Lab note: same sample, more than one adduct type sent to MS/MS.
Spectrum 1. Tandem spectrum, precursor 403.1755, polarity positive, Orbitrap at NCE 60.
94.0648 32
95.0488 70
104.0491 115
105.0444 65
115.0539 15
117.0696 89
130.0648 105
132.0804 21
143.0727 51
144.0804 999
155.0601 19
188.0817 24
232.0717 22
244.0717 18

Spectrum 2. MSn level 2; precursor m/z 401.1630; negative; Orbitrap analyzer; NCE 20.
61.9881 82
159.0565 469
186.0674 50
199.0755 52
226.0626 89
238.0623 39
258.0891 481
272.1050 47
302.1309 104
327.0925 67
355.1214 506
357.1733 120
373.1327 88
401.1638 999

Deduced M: 402.1682 from 403.1755 as [M+H]+, 402.1703 from 401.1630 as [M-H]-.
Give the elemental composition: C23H22N4O3. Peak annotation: from the [M+H]+ precursor, 144.0804 C10H10N+; 143.0727 C10H9N+; 130.0648 C9H8N+. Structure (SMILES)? CCOC(=O)c1nn(-c2ccccc2)c(=O)cc1NCCc1c[nH]c2ccccc12.
